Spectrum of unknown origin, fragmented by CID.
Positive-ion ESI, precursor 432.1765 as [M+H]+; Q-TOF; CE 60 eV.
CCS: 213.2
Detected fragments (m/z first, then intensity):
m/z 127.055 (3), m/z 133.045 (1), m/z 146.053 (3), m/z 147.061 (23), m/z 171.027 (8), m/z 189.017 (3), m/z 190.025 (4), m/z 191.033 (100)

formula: C22H26FN3O3S
smiles: O=C(CN1CCN(C(=O)C2CCCO2)CC1)NC(c1ccc(F)cc1)c1cccs1
name: N-[(4-fluorophenyl)(thiophen-2-yl)methyl]-2-[4-(oxolane-2-carbonyl)piperazin-1-yl]acetamide
